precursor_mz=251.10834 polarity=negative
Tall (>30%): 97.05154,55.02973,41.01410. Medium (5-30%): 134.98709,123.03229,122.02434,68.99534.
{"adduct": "[M-H]-", "formula": "C10H16N6S", "class": "Organoheterocyclic compounds > Azoles > Imidazoles", "groups": "nitrile; guanidine; thioether; imidazole", "smiles": "c1nc(CSCCNC(=NC)NC#N)c(C)[nH]1", "name": "cimetidine", "instrument": "Orbitrap ID-X", "collision_energy": "NCE 60"}
